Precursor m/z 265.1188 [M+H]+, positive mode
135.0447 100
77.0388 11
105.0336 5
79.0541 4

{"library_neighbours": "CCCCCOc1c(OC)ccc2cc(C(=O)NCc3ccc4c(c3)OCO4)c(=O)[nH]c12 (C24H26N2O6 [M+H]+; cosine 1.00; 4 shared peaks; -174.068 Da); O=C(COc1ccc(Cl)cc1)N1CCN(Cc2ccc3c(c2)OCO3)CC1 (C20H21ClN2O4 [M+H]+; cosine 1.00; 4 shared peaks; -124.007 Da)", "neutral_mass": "264.1110", "formula": "C13H16N2O4", "precursor_ion": "C13H17N2O4+", "fragments": "135.0447 C8H7O2+, 105.0336 C7H5O+, 77.0388 C6H5+", "groups": "amide; secondary amine; benzene ring; morpholine", "smiles": "c1cc2c(cc1CNC(=O)C1CNCCO1)OCO2", "instrument": "Bruker timsTOF Pro 2", "collision_energy": "40 eV", "ccs": "164.6"}
